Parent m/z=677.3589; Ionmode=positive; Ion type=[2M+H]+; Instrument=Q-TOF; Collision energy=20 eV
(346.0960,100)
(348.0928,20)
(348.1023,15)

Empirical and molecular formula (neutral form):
C19H22N4O2
